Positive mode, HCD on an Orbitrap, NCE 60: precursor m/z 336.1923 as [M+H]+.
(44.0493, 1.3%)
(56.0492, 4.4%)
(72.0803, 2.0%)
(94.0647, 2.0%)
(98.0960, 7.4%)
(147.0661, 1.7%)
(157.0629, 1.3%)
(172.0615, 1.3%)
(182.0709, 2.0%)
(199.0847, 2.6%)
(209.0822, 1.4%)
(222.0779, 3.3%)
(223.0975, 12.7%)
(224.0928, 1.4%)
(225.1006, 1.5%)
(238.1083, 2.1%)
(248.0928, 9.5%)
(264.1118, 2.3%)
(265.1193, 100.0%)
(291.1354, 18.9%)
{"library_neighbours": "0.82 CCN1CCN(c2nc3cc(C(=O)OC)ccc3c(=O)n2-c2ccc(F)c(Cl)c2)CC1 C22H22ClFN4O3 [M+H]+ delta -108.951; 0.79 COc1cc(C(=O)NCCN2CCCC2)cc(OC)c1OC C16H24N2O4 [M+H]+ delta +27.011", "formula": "C18H21N7", "neutral_losses": "C2H7N (dimethylamine or ethylamine) to 291.1354", "smiles": "CCN1CCN(c2nc(Nc3ccccc3)c3nccnc3n2)CC1"}
